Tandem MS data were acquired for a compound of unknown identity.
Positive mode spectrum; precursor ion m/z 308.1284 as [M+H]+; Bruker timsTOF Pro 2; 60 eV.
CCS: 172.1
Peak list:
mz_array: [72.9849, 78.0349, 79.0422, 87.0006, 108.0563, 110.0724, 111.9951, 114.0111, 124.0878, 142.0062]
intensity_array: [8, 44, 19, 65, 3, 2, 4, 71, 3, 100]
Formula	C14H18ClN5O
Smiles	Cc1cc(N2CCN(C(=O)c3cc(Cl)cn3C)CC2)n[nH]1
Name	1-(4-chloro-1-methyl-1H-pyrrole-2-carbonyl)-4-(5-methyl-1H-pyrazol-3-yl)piperazine
